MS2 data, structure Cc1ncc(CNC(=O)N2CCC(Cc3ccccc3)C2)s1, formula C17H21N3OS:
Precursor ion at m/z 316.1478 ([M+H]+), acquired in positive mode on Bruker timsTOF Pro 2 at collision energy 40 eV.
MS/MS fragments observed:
91.0544 10 [C7H7+], 100.0219 5 [C4H6NS+], 112.0217 14 [C5H6NS+], 113.0295 9 [C5H7NS+], 117.0704 8 [C9H9+], 143.0866 4 [C11H11+], 145.1019 12 [C11H13+], 155.0281 100 [C6H7N2OS+], 157.0243 6, 162.1284 6 [C11H16N+], 188.1075 2 [C12H14NO+]
